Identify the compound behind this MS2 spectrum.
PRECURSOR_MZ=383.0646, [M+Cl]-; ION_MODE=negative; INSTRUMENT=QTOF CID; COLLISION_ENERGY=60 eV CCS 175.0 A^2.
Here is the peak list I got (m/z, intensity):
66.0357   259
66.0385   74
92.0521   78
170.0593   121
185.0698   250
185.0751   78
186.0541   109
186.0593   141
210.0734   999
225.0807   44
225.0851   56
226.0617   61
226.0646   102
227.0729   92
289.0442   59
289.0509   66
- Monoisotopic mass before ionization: 348.0955
- Looking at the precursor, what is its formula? C14H18ClF2N2O4S-
- For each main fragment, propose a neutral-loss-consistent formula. 210.0734 C11H10F2NO-, 186.0593 C8H12NO2S-
- Assign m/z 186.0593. C8H12NO2S-
- What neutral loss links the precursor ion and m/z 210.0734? C3H8ClNO3S
- Which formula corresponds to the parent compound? C14H18F2N2O4S
- Total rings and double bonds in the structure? 6
- What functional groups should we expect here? amide; alcohol; sulfonamide; benzene ring; pyrrolidine
- Which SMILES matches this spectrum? c1(S(=O)(=O)NCC(C)O)ccc(C(=O)N2CC(F)C(F)C2)cc1
- Name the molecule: 4-[(3R,4S)-3,4-difluoropyrrolidine-1-carbonyl]-N-(2-hydroxypropyl)benzene-1-sulfonamide
